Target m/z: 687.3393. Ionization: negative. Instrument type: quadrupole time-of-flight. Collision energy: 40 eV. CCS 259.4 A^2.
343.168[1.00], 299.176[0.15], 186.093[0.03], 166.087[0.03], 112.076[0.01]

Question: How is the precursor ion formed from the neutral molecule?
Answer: [2M-H]-
Question: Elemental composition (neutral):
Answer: C19H24N2O4
Question: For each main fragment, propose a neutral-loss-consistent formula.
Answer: 343.168 C19H23N2O4-, 299.176 C18H23N2O2-
Question: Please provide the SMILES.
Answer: CC(NC(=O)C1CCCC1)C(=O)N1CCc2c(cccc2C(=O)O)C1
